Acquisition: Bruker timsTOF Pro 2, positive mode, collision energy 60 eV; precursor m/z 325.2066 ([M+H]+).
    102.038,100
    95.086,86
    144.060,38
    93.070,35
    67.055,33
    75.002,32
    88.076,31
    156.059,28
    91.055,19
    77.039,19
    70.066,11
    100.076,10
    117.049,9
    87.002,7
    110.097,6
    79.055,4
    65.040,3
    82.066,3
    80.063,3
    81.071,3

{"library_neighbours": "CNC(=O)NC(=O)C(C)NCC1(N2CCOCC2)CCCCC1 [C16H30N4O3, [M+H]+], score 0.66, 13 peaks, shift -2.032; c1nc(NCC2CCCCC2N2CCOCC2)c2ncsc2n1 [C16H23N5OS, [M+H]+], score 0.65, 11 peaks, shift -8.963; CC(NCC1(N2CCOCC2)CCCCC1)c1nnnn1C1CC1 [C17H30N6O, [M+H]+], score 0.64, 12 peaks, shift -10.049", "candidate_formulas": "C16H28N4OS (+2.9 ppm), C15H32O5S (+7.0 ppm), C13H24N8O2 (-8.9 ppm); 22 CHNOPSFCl formulas within 10 ppm", "formula": "C16H28N4OS", "fragments": "144.060 C5H10N3S+; 95.086 C7H11+; 93.070 C7H9+; 88.076 C4H10NO+; 67.055 C5H7+", "diagnostic_ions": "100.076 = methylene-morpholinium", "smiles": "CC(C)c1nsc(NCC2(N3CCOCC3)CCCCC2)n1"}
